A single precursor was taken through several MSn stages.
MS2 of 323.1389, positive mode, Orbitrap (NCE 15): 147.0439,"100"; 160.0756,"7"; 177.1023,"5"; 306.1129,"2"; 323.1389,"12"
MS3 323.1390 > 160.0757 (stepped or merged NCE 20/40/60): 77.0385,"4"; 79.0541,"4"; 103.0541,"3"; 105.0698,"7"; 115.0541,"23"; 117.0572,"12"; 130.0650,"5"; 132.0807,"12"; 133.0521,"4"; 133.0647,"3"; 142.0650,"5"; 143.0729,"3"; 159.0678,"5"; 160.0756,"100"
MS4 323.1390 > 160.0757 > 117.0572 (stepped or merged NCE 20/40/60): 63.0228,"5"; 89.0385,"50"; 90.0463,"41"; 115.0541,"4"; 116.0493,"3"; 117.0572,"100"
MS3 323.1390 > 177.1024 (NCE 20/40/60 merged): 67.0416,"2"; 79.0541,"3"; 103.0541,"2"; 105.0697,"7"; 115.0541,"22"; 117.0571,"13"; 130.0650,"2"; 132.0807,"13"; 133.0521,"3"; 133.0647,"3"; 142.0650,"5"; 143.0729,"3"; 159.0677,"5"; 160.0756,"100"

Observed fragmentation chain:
C19H19N2O3+ -(C9H9NO2)-> C10H10NO+ -(C2H3O)-> C8H7N+
C19H19N2O3+ -(C9H6O2)-> C10H13N2O+
Adduct	[M+H]+
Formula	C19H18N2O3
Smiles	O=C(C=Cc1ccc(O)cc1)NCCc1c[nH]c2ccc(O)cc12
Name	N-(p-Coumaroyl) Serotonin
